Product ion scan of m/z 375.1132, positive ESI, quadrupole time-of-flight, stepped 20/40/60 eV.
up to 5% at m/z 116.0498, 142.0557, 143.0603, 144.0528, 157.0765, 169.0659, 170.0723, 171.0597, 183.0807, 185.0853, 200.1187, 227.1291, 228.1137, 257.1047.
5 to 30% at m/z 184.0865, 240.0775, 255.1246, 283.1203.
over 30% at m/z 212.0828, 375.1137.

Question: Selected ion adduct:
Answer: [M+H]+
Question: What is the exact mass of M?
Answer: 374.1049
Question: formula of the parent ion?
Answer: C17H19N4O4S+
Question: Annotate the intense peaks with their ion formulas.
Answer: 255.1246 C14H15N4O+; 240.0775 C13H10N3O2+; 212.0828 C12H10N3O+
Question: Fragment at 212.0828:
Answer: C12H10N3O+
Question: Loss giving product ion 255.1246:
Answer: C3H4O3S
Question: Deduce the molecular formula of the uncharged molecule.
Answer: C17H18N4O4S
Question: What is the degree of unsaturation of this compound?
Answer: 11
Question: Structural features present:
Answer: amide, pyridine, furan, pyrazole
Question: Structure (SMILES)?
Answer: Cc1nn(C)c2nc(-c3ccco3)cc(C(=O)NC3CCS(=O)(=O)C3)c12
